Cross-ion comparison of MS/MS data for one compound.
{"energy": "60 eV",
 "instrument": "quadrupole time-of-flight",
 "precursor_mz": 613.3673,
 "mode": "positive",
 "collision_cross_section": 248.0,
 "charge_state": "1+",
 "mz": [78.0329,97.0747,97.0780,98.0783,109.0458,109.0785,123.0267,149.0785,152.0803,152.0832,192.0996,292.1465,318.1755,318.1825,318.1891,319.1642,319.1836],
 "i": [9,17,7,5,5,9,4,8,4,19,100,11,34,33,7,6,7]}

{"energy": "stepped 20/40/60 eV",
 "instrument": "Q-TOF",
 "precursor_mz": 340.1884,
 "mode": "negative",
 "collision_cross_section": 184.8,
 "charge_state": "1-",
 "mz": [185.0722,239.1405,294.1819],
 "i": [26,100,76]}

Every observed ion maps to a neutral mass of 295.1890 from 613.3673 as [2M+Na]+, 295.1902 from 340.1884 as [M+HCOO]-.
1. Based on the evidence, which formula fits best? C15H25N3O3
2. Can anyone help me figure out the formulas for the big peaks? from the [2M+Na]+ precursor, 192.0996 C9H15NNaO2+; 152.0832 C7H10N3O+; 97.0780 C5H9N2+; 97.0747 C3H10N2Na+; 78.0329 C5H4N+
3. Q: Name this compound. 3-(3-ethyl-5-methyl-1,2-oxazol-4-yl)-1-[3-(oxan-2-yl)propyl]urea
4. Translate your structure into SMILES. CCc1noc(C)c1NC(=O)NCCCC1CCCCO1
